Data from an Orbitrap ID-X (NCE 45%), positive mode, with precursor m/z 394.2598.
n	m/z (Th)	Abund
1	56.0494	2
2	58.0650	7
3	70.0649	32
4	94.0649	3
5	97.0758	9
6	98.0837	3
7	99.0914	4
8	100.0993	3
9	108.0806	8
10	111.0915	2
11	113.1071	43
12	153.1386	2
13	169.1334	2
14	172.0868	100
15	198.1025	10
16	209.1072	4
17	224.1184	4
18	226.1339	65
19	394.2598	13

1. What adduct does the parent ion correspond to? [M+H]+
2. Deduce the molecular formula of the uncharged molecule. C23H31N5O
3. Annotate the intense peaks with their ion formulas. 226.1339 C14H16N3+; 172.0868 C10H10N3+; 113.1071 C6H13N2+
4. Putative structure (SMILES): CN1CCN(CC#CCOC2CCN(c3nc4c(cc3C#N)CCC4)CC2)CC1
